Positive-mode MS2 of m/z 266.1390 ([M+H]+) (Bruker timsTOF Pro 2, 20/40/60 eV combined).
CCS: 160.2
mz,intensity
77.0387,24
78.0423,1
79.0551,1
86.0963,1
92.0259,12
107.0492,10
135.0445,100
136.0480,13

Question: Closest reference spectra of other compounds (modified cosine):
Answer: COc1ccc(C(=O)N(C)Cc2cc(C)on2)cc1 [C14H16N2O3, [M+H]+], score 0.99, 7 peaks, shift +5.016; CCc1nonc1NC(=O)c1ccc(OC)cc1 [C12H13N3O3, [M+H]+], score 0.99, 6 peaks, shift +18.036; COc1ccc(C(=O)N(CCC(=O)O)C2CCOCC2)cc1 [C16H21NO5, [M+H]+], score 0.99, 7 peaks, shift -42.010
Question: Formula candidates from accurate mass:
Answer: C14H19NO4 (+1.2 ppm), C12H21F2NOS (+2.0 ppm), C7H16F5N5 (-3.3 ppm), C15H15N5 (-3.9 ppm), C9H20ClN5O2 (+4.4 ppm); 12 CHNOPSFCl formulas within 10 ppm
Question: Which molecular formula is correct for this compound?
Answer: C14H19NO4
Question: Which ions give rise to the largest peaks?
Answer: 135.0445 C8H7O2+; 107.0492 C7H7O+; 92.0259 C6H4O+; 77.0387 C6H5+
Question: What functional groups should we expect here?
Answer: carboxylic acid, amide, methoxy, benzene ring
Question: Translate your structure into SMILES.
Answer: OC(=O)C(NC(=O)c1ccc(OC)cc1)C(C)(C)C
